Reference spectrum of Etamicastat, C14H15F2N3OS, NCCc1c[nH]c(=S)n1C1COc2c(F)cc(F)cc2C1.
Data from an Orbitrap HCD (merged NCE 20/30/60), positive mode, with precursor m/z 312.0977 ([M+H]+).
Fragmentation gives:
s [over 30%]: 115.0323 [C4H7N2S+] 121.0447 [C8H6F+] 141.0510 [C8H7F2+] 283.0716 [C13H13F2N2OS+]
m [5 to 30%]: 127.0325 [C5H7N2S+] 144.0590 [C5H10N3S+] 169.0461 [C9H7F2O+] 312.0982 [C14H16F2N3OS+]
